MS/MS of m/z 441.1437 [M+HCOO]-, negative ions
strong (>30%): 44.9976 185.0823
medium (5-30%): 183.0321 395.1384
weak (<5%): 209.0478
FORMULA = C20H21ClN6O
SMILES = O=C(NCCn1nc(-c2cnccn2)cc1C1CC1)NCc1ccc(Cl)cc1
INSTRUMENT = Orbitrap ID-X
COLLISION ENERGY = NCE 20
